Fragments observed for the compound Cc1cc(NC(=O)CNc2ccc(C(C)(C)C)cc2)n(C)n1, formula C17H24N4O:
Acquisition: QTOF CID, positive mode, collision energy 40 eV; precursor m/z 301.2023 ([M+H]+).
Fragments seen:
|MZ|relative abundance [%]|assignment|
|---|---|---|
|162.1285|100|C11H16N+|
|112.0878|87|C5H10N3+|
|147.1050|28|C10H13N+|
|132.0817|7|C9H10N+|
|124.0878|6|C6H10N3+|
|97.0644|5||
|95.0618|4|C5H7N2+|
